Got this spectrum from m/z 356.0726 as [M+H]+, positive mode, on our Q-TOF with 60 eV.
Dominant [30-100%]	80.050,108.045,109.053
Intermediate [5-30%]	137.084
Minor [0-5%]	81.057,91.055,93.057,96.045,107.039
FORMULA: C16H18ClNO4S
PRECURSOR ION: C16H19ClNO4S+
FRAGMENTS: 109.053 C6H7NO+; 108.045 C6H6NO+; 80.050 C5H6N+
NAME: 5-chloro-2-ethoxy-N-(2-ethoxyphenyl)benzene-1-sulfonamide
SMILES: c1cc(Cl)cc(S(=O)(=O)Nc2ccccc2OCC)c1OCC
